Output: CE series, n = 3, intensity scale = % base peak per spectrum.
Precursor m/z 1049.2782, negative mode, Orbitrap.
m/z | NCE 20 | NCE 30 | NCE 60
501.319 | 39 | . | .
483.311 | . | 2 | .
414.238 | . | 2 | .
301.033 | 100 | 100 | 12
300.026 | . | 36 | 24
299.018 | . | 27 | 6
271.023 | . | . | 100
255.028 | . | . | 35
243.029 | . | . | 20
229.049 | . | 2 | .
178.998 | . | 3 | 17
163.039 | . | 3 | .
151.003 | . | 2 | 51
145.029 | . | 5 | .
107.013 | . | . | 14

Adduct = [M-H]-
Fragments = 300.026 C15H8O7-; 299.018 C15H7O7-; 271.023 C14H7O6-; 255.028 C14H7O5-; 151.003 C7H3O4-; 107.013 C6H3O2-
Formula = C47H54O27
Class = Phenylpropanoids and polyketides > Flavonoids > Flavonoid glycosides
Smiles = OC1C(OC2C(O)C(C)OC(OCC3OC(Oc4c(-c5ccc(O)c(O)c5)oc5cc(O)cc(O)c5c4=O)C(OC(=O)C=Cc4ccc(O)cc4)C(OC4OCC(O)C(O)C4O)C3O)C2O)OC(CO)C(O)C1O
Name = Camelliquercetiside A
Reported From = Camellia sinensis
